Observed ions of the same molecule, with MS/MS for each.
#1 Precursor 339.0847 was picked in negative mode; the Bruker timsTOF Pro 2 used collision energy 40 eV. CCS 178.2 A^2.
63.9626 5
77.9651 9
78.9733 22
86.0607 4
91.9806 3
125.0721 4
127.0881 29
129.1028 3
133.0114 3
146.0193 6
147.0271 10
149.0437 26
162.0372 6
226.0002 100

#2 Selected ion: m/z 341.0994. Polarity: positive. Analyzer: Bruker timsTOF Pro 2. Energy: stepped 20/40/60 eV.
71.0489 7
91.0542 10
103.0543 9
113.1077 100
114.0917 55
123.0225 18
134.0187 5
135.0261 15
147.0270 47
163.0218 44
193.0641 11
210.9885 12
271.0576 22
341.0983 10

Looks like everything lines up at 340.0920 from 339.0847 as [M-H]-, 340.0921 from 341.0994 as [M+H]+ neutral.
1. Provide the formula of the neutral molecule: C15H20N2O3S2
2. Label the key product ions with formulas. from the [M+H]+ precursor, 271.0576 C11H15N2O2S2+; 147.0270 C9H7S+; 123.0225 C2H7N2O2S+; 114.0917 C6H12NO+; 113.1077 C6H13N2+
3. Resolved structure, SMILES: Cc1sc2ccccc2c1S(=O)(=O)NCCNC(=O)C(C)C
4. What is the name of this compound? 2-methyl-N-[2-(2-methyl-1-benzothiophene-3-sulfonamido)ethyl]propanamide
